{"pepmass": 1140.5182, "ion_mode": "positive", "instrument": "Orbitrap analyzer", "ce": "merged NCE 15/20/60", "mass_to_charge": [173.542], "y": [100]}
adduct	[M+H]+
neutral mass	1139.5120
formula	C20H14I6N2O6
precursor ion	C20H15I6N2O6+
